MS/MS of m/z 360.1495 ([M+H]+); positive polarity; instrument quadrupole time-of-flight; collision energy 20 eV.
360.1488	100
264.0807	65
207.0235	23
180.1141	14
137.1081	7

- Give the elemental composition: C17H21N5O2S
- What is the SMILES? s1c(C(=O)NCCCn2nc(C)cc2C)c(C)c2c(=O)n(C)cnc12
- Library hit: N-[3-(3,5-dimethyl-1H-pyrazol-1-yl)propyl]-3,5-dimethyl-4-oxo-3H,4H-thieno[2,3-d]pyrimidine-6-carboxamide
